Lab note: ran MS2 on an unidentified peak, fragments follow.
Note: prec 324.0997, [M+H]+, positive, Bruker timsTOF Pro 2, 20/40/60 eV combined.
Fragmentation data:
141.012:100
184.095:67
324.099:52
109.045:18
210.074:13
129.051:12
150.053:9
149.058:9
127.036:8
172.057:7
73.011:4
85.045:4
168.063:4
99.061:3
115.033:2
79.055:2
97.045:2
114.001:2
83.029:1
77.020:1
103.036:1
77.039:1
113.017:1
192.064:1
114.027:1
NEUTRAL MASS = 323.0915
PRECURSOR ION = C12H17F3N3O2S+
FORMULA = C12H16F3N3O2S
GROUPS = alcohol; urea; piperidine; thiazole; trifluoromethyl
SMILES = Cc1cnc(NC(=O)N2CCC(C(O)C(F)(F)F)CC2)s1
